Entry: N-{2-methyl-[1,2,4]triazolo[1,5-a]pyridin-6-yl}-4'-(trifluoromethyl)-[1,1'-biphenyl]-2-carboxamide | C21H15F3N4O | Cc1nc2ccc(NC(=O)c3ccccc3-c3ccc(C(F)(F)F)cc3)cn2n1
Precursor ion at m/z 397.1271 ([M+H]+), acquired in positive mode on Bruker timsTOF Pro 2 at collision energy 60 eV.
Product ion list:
- large [>30%]: 201.0515 [C13H7F2+]
- medium [5-30%]: 80.0376	121.0643	148.0752	149.0828	150.0697	152.0629	175.0623 [C8H7N4O+]	221.0579 [C13H8F3+]	228.0629	249.0534 [C14H8F3O+]
- small [<5%]: 81.0451	108.0562	122.0714	229.0495
Ion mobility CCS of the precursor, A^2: 188.2
